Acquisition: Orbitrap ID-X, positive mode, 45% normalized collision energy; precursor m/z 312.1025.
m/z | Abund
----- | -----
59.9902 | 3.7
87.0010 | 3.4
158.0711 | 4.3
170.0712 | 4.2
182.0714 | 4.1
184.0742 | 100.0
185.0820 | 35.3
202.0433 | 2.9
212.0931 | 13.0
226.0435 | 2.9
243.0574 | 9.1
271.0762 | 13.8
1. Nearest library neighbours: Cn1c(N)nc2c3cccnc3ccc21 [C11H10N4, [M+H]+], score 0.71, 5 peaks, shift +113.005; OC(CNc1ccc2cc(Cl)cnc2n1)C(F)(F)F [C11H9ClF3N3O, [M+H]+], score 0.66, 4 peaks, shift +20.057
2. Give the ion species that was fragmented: [M+H]+
3. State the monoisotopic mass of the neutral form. 311.0953
4. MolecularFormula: C14H13N7S
5. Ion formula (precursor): C14H14N7S+
6. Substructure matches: thioether; benzene ring; pyrazole
7. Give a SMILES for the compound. CC1=Nn2c(nnc2-c2cnn(-c3ccccc3)c2N)SC1
8. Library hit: 4-(6-methyl-7H-[1,2,4]triazolo[3,4-b][1,3,4]thiadiazin-3-yl)-1-phenyl-1H-pyrazol-5-ylamine
